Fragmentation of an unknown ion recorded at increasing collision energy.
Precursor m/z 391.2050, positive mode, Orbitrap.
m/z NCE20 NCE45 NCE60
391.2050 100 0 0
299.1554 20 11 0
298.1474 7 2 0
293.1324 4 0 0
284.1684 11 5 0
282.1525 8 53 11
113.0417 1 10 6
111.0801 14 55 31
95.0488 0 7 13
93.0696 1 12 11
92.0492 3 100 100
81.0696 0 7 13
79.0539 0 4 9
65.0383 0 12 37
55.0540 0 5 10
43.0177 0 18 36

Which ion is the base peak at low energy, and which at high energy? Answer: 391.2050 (C21H31N2O3S+) and 92.0492 (C6H6N+), respectively.
1. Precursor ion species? [M+H]+
2. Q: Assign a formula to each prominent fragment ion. 282.1525 C15H24NO2S+, 111.0801 C7H11O+, 95.0488 C6H7O+, 93.0696 C7H9+, 92.0492 C6H6N+, 81.0696 C6H9+, 65.0383 C5H5+, 55.0540 C4H7+
3. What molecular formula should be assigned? C21H30N2O3S
4. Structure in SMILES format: CC12CC(CN3CCOC4(CCS(=O)(=Nc5ccccc5)CC4)C3)(CO1)C2
